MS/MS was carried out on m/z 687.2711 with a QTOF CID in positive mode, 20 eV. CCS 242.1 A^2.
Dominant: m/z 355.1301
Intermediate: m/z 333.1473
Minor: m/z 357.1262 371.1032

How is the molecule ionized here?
[2M+Na]+
What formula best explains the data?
C14H24N2O5S
Assign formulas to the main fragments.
355.1301 C14H24N2NaO5S+
